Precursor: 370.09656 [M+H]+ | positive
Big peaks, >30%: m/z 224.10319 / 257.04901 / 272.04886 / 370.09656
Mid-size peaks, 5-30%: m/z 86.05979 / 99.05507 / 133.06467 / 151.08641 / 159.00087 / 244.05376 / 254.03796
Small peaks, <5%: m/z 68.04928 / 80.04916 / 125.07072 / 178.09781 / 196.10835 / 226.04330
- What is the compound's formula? C16H17ClFN3O4
- What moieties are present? amide; alcohol; benzene ring; pyrrolidine; aryl fluoride; aryl chloride
- Write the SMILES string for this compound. CCc1nnc(C2CC(O)CN2C(=O)COc2ccc(F)c(Cl)c2)o1
- Which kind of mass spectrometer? Orbitrap ID-X
- Collision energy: NCE 20%
